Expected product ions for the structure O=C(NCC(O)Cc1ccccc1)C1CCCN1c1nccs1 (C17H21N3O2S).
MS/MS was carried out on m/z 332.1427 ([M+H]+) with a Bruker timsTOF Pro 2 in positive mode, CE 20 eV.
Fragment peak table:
153.048   100.0 / 181.043   61.6 / 199.054   5.1 / 314.132   72.5 / 332.143   36.6
